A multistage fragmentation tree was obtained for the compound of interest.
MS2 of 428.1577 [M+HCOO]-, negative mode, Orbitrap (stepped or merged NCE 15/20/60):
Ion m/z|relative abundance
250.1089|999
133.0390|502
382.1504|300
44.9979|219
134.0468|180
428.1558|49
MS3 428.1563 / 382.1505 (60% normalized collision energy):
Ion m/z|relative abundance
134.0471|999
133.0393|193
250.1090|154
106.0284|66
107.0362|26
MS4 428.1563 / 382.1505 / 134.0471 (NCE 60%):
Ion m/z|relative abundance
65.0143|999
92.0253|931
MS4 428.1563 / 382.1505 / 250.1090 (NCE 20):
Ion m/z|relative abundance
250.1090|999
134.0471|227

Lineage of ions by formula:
C20H22N5O6-, minus CH2O2 gives C19H20N5O4-, minus C14H16O4 gives C5H4N5-
Q: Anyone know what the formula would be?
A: C19H21N5O4
Q: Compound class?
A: Nucleosides, nucleotides, and analogues / Purine nucleosides
Q: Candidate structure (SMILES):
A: OCC1OC(n2cnc3c(NC4CCc5ccccc54)ncnc32)C(O)C1O
